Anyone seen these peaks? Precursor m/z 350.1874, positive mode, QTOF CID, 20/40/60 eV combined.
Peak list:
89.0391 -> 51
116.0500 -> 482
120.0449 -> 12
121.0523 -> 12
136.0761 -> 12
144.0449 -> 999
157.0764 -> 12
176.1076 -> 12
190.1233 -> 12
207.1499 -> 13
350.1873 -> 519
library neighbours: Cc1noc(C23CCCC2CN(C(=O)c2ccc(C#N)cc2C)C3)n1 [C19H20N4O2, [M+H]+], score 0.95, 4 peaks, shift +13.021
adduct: [M+H]+
candidate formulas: C14H28F4NO2P (+2.1 ppm), C21H23N3O2 (+3.1 ppm), C11H21F2N9O2 (+4.3 ppm), C14H20FN9O (+7.6 ppm); 38 CHNOPSFCl formulas within 10 ppm
formula: C21H23N3O2
precursor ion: C21H24N3O2+
fragments: 144.0449 C9H6NO+; 116.0500 C8H6N+; 89.0391 C7H5+
groups: amide, methoxy, aniline nitrogen, benzene ring, indole, pyrrolidine
smiles: COc1ccccc1N1CCC(CNC(=O)c2ccc3cc[nH]c3c2)C1
